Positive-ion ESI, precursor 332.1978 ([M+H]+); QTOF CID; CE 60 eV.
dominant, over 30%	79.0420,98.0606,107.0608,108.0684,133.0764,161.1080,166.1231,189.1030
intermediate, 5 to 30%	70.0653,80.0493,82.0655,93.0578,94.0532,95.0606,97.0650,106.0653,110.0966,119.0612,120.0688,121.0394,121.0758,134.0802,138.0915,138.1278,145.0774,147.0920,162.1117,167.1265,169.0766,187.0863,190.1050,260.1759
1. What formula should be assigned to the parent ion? C18H26N3O3+
2. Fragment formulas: 166.1231 C10H16NO+, 107.0608 C6H7N2+, 98.0606 C5H8NO+
3. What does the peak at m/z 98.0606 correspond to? C5H8NO+
4. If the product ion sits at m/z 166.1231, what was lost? C8H10N2O2
5. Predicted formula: C18H25N3O3
6. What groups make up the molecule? ester; amide; aniline nitrogen; pyridine; piperidine; pyrrolidine
7. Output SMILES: CCOC(=O)c1cnccc1N1CCC(C(=O)N2CCCC2)CC1
